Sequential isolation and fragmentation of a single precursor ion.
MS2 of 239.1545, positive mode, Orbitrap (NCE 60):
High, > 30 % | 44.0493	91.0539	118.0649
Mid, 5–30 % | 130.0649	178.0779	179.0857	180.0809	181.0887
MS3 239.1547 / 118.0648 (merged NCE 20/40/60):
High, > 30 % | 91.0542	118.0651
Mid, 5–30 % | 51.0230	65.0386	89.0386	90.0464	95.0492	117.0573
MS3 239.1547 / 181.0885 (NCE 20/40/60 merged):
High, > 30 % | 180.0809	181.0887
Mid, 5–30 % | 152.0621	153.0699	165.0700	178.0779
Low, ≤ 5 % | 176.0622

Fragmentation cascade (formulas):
C16H19N2+, minus C8H11N gives C8H8N+
C16H19N2+, minus C3H8N gives C13H11N+
{"adduct": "[M+H]+", "formula": "C16H18N2", "name": "Nomifensine", "smiles": "CN1Cc2c(N)cccc2C(c2ccccc2)C1"}
